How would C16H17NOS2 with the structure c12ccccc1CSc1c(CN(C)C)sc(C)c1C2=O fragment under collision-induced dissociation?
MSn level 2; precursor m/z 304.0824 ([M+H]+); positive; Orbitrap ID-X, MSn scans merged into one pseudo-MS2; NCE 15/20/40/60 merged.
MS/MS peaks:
mz	Relative	assignment
165.0699	0.16
193.0649	0.10
197.0419	0.25	C13H9S+
198.0498	0.13	C13H10S+
215.0527	0.05	C13H11OS+
226.0447	0.41	C14H10OS+
230.0220	0.06	C13H10S2+
259.0245	1.00	C14H11OS2+
